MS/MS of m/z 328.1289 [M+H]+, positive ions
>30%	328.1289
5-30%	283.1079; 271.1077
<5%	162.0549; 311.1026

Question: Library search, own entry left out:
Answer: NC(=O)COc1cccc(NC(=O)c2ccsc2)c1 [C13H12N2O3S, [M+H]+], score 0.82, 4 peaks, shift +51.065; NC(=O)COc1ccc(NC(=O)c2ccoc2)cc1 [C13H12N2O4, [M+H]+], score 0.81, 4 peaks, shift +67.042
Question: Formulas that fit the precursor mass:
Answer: C17H17N3O4 (-0.9 ppm), C9H21N5O6S (+1.1 ppm), C8H16F3N9S (+4.5 ppm); 25 CHNOPSFCl formulas within 5 ppm
Question: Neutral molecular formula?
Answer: C17H17N3O4
Question: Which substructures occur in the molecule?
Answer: amide, benzene ring, pyridine
Question: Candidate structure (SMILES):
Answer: c1(C2CC2)cc(C(=O)Nc2ccc(OCC(N)=O)cc2)cc(=O)[nH]1
Question: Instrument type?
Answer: Orbitrap ID-X
Question: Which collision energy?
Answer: 20% (normalized)
